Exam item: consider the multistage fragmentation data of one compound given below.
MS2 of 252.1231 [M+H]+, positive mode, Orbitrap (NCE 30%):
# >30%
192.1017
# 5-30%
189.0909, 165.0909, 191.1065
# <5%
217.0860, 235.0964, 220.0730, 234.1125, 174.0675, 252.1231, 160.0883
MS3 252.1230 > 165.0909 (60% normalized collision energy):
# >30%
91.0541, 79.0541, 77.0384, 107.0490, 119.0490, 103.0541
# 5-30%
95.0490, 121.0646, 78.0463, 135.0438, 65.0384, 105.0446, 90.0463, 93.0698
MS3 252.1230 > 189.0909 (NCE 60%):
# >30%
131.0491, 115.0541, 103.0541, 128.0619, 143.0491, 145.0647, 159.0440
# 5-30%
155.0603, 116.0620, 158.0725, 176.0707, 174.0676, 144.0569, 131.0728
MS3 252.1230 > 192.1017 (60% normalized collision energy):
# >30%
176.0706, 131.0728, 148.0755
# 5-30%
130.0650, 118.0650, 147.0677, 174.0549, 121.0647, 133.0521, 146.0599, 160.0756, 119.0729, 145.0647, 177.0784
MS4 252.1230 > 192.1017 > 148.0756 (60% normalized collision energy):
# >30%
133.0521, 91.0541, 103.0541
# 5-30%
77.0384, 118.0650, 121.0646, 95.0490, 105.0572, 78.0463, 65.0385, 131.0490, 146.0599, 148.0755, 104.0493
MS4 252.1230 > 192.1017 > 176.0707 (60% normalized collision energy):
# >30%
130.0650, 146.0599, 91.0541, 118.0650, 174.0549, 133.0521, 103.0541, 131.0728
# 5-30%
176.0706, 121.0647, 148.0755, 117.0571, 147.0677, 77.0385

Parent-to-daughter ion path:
C13H18NO4+ -(C3H5NO2)-> C10H13O2+
C13H18NO4+ -(CH5NO2)-> C12H13O2+
C13H18NO4+ -(C2H4O2)-> C11H14NO2+ -(C2H4O)-> C9H10NO+
C13H18NO4+ -(C2H4O2)-> C11H14NO2+ -(CH4)-> C10H10NO2+
Which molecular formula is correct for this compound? C13H17NO4
Is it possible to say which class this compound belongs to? Organoheterocyclic compounds > Tetrahydroisoquinolines
Structure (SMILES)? COc1cc2c(cc1OC)C(CC(=O)O)NCC2
